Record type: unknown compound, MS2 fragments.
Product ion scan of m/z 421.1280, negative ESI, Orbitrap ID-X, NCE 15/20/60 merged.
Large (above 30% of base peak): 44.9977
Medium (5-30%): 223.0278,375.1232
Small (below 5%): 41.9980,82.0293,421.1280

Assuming [M+HCOO]-, what neutral mass results? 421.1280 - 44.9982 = 376.1298 Da.
Against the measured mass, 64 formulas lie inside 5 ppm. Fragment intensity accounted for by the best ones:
C17H21N4O4P -0.7 ppm, 100%
C16H17FN6O4 +0.7 ppm, 100%
C18H21ClN4O3 -1.1 ppm, 100%
C13H22Cl2N8O +1.2 ppm, 100%
C12H22F2N2O9 +1.2 ppm, 100%
Although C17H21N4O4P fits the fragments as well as C18H21ClN4O3 does, the formula is C18H21ClN4O3 (-1.1 ppm, RDBE 10).
Explained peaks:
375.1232 C18H20ClN4O3-, loss of formic acid from the adduct (CH2O2)
223.0278 C10H8ClN2O2-, loss of C9H14N2O3
82.0293 C4H4NO-, loss of C15H18ClN3O4
41.9980 CNO-, loss of C18H22ClN3O4; cyanate
Substructures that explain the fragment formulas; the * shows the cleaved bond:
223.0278 *C(=O)CNC(=O)NCc1ccc(Cl)cc1
82.0293 *c1cc(C)on1
This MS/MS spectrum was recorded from Cc1cc(C2CCCN2C(=O)CNC(=O)NCc2ccc(Cl)cc2)no1, which has the formula C18H21ClN4O3.
